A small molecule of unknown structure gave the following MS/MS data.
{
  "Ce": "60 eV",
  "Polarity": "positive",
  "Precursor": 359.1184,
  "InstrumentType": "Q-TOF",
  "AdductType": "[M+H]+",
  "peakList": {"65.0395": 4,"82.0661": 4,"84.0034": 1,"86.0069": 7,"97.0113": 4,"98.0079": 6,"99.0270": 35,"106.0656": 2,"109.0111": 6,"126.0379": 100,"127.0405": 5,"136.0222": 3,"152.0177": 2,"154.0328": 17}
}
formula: C17H18N4O3S
smiles: CC(C)c1scnc1C(=O)Nc1ccc(CN2C(=O)CNC2=O)cc1
